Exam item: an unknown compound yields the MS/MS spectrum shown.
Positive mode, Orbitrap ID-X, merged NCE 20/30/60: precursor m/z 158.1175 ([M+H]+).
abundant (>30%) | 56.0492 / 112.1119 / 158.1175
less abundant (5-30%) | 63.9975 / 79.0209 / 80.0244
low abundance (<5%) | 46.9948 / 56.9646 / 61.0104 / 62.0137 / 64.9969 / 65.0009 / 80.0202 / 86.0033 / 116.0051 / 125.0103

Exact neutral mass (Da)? 157.1103
Losses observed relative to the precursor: CH2O2 (formic acid (or H2O + CO)) to 112.1119
MolecularFormula: C8H15NO2
Total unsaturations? 2
Candidate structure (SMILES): CC1(C)CCNC(C(=O)O)C1
Q: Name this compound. 4,4-dimethylpiperidine-2-carboxylic Acid
